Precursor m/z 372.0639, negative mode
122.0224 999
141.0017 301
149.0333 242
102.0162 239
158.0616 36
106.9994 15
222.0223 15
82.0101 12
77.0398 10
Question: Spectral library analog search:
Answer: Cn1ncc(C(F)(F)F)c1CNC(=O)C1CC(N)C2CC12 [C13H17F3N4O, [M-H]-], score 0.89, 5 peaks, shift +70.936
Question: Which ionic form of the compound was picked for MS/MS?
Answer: [M-H]-
Question: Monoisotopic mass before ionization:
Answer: 373.0708
Question: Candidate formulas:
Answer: C10H17F5NO6P (-0.5 ppm), C15H14F3N3O3S (+1.0 ppm), C12H19Cl2F2N5S (+1.5 ppm), C23H16ClNS (+5.3 ppm); 149 CHNOPSFCl formulas within 10 ppm
Question: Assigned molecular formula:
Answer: C15H14F3N3O3S
Question: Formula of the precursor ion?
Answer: C15H13F3N3O3S-
Question: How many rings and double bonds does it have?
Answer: 9
Question: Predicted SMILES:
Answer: Cn1ncc(C(F)(F)F)c1C(=O)NC1CCS(=O)(=O)c2ccccc21
Question: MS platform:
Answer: Bruker timsTOF Pro 2
Question: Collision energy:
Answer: 40 eV
Question: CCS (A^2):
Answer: 175.1
